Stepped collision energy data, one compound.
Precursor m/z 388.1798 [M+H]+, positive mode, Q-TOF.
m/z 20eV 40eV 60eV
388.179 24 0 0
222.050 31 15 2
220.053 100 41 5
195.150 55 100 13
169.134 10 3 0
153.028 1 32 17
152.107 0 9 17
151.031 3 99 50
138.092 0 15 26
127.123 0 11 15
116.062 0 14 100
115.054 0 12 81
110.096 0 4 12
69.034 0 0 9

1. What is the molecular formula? C21H26ClN3O2
2. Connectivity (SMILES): Cc1nc(C(C)N2CCC(NC(=O)C3CC3)CC2)oc1-c1ccc(Cl)cc1
